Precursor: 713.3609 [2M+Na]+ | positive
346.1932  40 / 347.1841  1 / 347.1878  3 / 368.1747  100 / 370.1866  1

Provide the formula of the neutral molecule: C19H24FN3O2
What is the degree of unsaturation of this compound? 9
Which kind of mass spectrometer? Bruker timsTOF Pro 2
Which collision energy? 40 eV
CCS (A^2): 256.9
